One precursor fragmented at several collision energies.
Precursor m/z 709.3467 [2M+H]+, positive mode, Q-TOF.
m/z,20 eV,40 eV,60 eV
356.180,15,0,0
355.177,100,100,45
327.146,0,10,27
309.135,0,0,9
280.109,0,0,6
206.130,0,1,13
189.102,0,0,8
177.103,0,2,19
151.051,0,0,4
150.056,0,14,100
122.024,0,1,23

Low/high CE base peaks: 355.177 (C19H23N4O3+) / 150.056 (C8H8NO2+).
Formula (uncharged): C19H22N4O3
Structure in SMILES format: CCOc1ncccc1C(=O)NCC1CC(=O)N(C)C1c1cccnc1
